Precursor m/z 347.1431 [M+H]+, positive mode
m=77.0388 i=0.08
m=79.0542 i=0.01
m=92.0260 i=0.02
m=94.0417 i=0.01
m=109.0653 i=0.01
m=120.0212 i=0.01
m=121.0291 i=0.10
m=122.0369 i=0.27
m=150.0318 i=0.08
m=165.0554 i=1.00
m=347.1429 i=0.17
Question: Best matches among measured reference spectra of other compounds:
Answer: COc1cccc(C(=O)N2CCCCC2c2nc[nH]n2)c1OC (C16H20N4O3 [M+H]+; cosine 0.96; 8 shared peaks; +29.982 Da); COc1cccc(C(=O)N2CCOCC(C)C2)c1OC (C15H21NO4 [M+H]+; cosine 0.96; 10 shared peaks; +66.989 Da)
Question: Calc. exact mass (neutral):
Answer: 346.1351
Question: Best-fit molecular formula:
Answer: C18H22N2O3S
Question: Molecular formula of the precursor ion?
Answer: C18H23N2O3S+
Question: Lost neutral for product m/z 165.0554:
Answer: C9H14N2S
Question: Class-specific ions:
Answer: 77.0388 = phenyl
Question: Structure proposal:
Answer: COc1cccc(C(=O)N2CCC(c3nc(C)cs3)CC2)c1OC
Question: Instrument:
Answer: Bruker timsTOF Pro 2
Question: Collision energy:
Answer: stepped 20/40/60 eV
Question: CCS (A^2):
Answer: 176.9
